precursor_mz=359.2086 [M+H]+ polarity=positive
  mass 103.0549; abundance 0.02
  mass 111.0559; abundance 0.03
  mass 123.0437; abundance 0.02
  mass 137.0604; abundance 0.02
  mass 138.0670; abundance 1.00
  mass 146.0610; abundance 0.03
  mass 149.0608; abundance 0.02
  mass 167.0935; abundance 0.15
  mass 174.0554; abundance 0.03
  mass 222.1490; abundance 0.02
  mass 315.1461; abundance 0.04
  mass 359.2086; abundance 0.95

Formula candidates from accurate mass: C16H27FN4O4 (-0.9 ppm), C19H26N4O3 (+2.3 ppm), C18H31ClN2O3 (-2.8 ppm), C13H28F2N4O5 (-4.1 ppm), C16H32F2O4S (+6.7 ppm); 44 CHNOPSFCl formulas within 10 ppm. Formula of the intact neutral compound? C19H26N4O3. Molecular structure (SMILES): CCOc1cc2c(cc1OCC)CN(C(=O)c1c(C)nn(C)c1N)CC2. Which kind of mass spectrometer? Bruker timsTOF Pro 2. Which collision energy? stepped 20/40/60 eV. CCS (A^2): 197.6.
